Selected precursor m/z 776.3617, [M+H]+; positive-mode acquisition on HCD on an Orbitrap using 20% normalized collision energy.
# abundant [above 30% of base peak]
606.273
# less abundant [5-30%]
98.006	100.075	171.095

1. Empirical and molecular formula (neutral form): C40H53N7O5S2
2. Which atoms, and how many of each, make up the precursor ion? C40H54N7O5S2+
3. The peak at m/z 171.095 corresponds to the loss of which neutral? C32H39N5O5S
4. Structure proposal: CC(C)c1nc(CN(C)C(=O)NC(CCN2CCOCC2)C(=O)NC(CCC(Cc2ccccc2)NC(=O)OCc2cncs2)Cc2ccccc2)cs1
5. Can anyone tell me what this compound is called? Cobicistat
